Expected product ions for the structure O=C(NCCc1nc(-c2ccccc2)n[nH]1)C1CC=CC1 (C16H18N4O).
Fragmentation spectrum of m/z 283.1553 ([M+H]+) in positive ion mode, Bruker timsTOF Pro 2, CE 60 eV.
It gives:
65.0387, 0.155 C5H5+ / 67.0546, 0.453 C5H7+ / 69.0457, 0.056 / 77.0390, 0.405 C6H5+ /
91.0545, 0.094 / 92.0504, 0.239 C6H6N+ / 104.0504, 0.933 C7H6N+ / 115.0556, 0.058 /
119.0614, 0.346 / 143.0738, 0.127 / 159.0791, 0.037 / 160.0874, 0.238 C9H10N3+ /
172.0877, 1.000 C10H10N3+
CCS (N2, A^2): 168.2
